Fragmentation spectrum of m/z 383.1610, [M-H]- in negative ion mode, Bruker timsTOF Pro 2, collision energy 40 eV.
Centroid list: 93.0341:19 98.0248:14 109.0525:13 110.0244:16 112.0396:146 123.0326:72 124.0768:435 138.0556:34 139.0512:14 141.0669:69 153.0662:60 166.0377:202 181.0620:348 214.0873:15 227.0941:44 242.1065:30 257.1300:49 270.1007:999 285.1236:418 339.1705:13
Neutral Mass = 384.1685
Precursor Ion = C21H23N2O5-
Fragments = 270.1007 C15H14N2O3-; 124.0768 C7H10NO-; 112.0396 C5H6NO2-
Formula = C21H24N2O5
Rdbe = 11
Groups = carboxylic acid; amide; lactam; benzene ring; furan
Smiles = Cc1oc(CN(C)C(=O)C2CC(=O)N(CCc3ccccc3)C2)cc1C(=O)O
Name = 2-methyl-5-({N-methyl-1-[5-oxo-1-(2-phenylethyl)pyrrolidin-3-yl]formamido}methyl)furan-3-carboxylic acid
